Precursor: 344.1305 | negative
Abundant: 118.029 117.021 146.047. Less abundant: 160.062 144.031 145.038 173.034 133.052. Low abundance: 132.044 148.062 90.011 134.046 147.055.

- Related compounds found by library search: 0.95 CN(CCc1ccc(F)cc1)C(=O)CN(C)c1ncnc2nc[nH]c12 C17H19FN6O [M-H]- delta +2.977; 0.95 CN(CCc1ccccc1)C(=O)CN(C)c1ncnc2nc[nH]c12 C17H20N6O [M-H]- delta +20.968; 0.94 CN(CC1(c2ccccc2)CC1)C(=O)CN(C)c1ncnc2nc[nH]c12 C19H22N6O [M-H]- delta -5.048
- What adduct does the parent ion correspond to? [M-H]-
- Which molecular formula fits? C15H19N7OS
- Major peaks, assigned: 160.062 C7H6N5-; 146.047 C6H4N5-; 117.021 C5HN4-
- Anyone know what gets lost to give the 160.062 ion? C8H12N2OS
- What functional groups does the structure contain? amide; imidazole; thiazole; pyrimidine
- Best-matching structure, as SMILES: O=C(CN(C)c1ncnc2nc[nH]c12)N(C)Cc1csc(CC)n1
- MS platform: Bruker timsTOF Pro 2
- CE: 60 eV
- CCS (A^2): 180.1
